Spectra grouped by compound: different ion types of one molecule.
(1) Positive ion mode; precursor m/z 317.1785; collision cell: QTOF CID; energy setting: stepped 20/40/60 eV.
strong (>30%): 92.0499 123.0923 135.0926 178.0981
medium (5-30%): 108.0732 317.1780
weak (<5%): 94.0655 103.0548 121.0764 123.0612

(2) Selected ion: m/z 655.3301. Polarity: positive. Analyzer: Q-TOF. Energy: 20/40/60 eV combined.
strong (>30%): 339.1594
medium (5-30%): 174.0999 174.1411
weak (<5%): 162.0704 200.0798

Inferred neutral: 316.1712 from 317.1785 as [M+H]+; 316.1704 from 655.3301 as [2M+Na]+
Question: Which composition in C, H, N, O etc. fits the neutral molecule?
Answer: C17H21FN4O
Question: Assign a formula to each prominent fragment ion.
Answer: from the [2M+Na]+ precursor, 339.1594 C17H21FN4NaO+, 200.0798 C9H11N3NaO+, 174.0999 C8H13N3Na+
Question: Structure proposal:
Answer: CC(NC(=O)NCc1cccnc1N(C)C)c1ccc(F)cc1
